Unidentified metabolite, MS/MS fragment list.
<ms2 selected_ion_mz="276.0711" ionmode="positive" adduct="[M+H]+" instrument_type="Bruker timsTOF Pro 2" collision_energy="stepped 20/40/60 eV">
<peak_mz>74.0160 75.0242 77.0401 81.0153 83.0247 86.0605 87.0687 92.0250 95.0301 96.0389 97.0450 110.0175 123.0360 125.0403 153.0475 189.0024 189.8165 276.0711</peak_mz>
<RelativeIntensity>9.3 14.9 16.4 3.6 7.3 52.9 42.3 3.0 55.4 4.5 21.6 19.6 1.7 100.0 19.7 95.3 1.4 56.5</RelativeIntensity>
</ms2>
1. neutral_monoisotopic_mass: 275.0628
2. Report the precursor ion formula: C11H15FNO4S+
3. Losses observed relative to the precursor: C4H9NO (morpholine) to 189.0024
4. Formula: C11H14FNO4S
5. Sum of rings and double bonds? 5
6. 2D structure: COc1cc(S(=O)(=O)N2CCOCC2)ccc1F
